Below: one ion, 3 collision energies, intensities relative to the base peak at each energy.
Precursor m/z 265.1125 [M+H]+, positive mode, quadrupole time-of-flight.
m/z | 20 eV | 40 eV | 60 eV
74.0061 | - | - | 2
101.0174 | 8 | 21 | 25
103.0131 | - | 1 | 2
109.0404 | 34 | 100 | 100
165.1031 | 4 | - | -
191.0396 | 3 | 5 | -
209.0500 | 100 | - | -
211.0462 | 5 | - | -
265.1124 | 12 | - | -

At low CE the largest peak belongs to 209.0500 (C8H9N4OS+); by high CE, 109.0404 (C5H5N2O+) is largest.
Write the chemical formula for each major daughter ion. 209.0500 C8H9N4OS+, 109.0404 C5H5N2O+, 101.0174 C3H5N2S+. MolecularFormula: C12H16N4OS. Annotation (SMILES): Cc1cc(C(=O)Nc2nccs2)nn1C(C)(C)C.
